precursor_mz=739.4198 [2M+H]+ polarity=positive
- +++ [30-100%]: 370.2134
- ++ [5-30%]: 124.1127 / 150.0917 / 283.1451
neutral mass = 369.2052
formula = C21H27N3O3
fragments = 370.2134 C21H28N3O3+, 283.1451 C17H19N2O2+, 150.0917 C9H12NO+, 124.1127 C8H14N+
groups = amide, benzene ring, morpholine
smiles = CCn1c(C)cc(C(=O)Nc2cccc(C(=O)N3CCOCC3)c2C)c1C
instrument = Bruker timsTOF Pro 2
collision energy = 20/40/60 eV combined
ccs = 285.3
